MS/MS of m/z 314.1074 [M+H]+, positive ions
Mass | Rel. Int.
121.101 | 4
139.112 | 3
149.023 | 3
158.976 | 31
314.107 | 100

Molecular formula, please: C16H21Cl2NO
Identify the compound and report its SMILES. O=C(CCC1CCCCC1)NCc1ccc(Cl)c(Cl)c1
Instrument: Orbitrap ID-X
Energy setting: NCE 20%
